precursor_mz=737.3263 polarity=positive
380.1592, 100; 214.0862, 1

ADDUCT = [2M+Na]+
NEUTRAL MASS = 357.1689
FORMULA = C19H23N3O4
FRAGMENTS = 380.1592 C19H23N3NaO4+
RDBE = 10
SMILES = COc1ccccc1CC(=O)N1CCOC(C)C1c1nc(C2CC2)no1
INSTRUMENT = Bruker timsTOF Pro 2
COLLISION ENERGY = 40 eV
CCS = 256.9
